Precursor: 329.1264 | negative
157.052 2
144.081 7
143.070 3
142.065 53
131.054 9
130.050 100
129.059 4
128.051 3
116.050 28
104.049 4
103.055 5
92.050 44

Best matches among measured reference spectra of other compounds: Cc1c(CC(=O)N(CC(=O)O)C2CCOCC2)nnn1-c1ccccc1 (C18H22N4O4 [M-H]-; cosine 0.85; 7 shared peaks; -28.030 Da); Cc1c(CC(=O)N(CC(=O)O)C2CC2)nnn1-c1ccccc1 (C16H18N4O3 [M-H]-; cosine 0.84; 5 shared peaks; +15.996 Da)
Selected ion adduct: [M-H]-
Monoisotopic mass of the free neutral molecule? 330.1328
Candidate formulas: C13H19FN4O5 (-0.8 ppm), C19H17F3N2 (-2.1 ppm), C16H18N4O4 (+2.6 ppm), C16H26O3S2 (+4.1 ppm), C11H24FN2O6P (-5.8 ppm); 56 CHNOPSFCl formulas within 10 ppm
Neutral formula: C16H18N4O4
Title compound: 4-[2-(5-methyl-1-phenyl-1H-1,2,3-triazol-4-yl)acetyl]morpholine-3-carboxylic acid
Annotated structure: Cc1c(CC(=O)N2CCOCC2C(=O)O)nnn1-c1ccccc1
Which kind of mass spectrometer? Bruker timsTOF Pro 2
Collision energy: 60 eV
Collision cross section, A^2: 176.1
